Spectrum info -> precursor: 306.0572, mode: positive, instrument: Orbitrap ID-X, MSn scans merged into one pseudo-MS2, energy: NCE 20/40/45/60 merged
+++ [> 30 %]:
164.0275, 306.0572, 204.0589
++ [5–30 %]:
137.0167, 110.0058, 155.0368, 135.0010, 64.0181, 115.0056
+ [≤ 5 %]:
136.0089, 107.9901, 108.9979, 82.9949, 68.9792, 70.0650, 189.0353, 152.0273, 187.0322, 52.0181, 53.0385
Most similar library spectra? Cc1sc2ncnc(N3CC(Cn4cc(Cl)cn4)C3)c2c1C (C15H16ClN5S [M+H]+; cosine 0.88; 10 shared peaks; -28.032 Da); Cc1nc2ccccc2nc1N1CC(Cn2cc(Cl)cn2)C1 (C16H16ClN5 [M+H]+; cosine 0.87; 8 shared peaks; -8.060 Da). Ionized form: [M+H]+. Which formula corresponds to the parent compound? C13H12ClN5S. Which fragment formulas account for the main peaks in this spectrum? 204.0589 C10H10N3S+; 164.0275 C7H6N3S+; 155.0368 C7H8ClN2+; 137.0167 C6H5N2S+; 135.0010 C6H3N2S+. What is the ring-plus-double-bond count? 10. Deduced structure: Clc1cnn(CC2CN(c3ncnc4ccsc34)C2)c1.
